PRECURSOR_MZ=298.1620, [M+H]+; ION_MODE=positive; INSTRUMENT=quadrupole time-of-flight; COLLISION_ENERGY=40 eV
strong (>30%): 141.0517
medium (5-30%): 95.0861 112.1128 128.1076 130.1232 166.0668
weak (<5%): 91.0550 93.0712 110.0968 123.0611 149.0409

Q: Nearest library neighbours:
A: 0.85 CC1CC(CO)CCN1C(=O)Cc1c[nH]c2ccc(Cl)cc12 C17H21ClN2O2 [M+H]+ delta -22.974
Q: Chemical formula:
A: C16H21F2NO2
Q: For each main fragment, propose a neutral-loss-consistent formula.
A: 166.0668 C9H9FNO+; 141.0517 C8H7F2+; 130.1232 C7H16NO+; 128.1076 C7H14NO+; 112.1128 C7H14N+; 110.0968 C7H12N+; 95.0861 C7H11+
Q: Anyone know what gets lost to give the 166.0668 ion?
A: C7H13FO
Q: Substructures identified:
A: amide; alcohol; benzene ring; piperidine
Q: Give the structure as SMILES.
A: OCC1CCN(C(=O)Cc2cccc(C(F)F)c2)C(C)C1
